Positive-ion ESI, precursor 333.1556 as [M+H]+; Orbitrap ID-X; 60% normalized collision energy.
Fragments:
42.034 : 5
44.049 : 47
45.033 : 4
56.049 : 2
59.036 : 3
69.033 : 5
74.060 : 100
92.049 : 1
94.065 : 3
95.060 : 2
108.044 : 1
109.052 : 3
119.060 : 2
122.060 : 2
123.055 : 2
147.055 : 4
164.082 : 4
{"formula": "C16H20N4O4", "smiles": "COCC(N)C(=O)Nc1ccc(OCc2noc(C3CC3)n2)cc1"}
